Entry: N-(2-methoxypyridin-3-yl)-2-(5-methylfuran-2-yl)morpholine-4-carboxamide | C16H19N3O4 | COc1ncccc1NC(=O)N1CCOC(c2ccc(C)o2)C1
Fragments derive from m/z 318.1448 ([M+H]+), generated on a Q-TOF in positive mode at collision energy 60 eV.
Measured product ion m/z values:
# big peaks, above 30% of base peak
136.027 [C6H4N2O2+]
# mid-size peaks, 5-30%
91.030 [C5H3N2+], 92.038 [C5H4N2+], 95.061 [C5H7N2+], 108.035 [C5H4N2O+], 119.025 [C6H3N2O+], 123.058 [C6H7N2O+], 151.051 [C7H7N2O2+]
# small peaks, below 5%
78.035 [C5H4N+], 80.038 [C4H4N2+]
